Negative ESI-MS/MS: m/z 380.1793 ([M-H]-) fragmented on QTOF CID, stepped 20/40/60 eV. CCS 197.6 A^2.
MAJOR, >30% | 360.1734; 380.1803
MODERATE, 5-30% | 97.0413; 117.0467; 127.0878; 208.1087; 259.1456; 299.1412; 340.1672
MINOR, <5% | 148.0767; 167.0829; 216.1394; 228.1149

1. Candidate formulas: C19H25F2N3O3 (+0.5 ppm), C23H28NO2P (+2.1 ppm), C16H26F3N3O4 (-2.5 ppm), C12H28FN9S2 (-7.2 ppm), C15H29F2N5S2 (+8.7 ppm); 60 CHNOPSFCl formulas within 10 ppm
2. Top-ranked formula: C19H25F2N3O3
3. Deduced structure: C1CN(C(=O)CCc2ccccc2)CCC1C(=O)NCC(=O)NCC(F)F
